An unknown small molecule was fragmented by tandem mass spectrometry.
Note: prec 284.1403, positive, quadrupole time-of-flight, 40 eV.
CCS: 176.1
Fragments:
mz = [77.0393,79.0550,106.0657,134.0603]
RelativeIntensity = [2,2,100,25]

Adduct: [M+H]+
Formula: C16H17N3O2
Smiles: NC(=O)c1ccc(Cn2cnc(C3CCC3)cc2=O)cc1
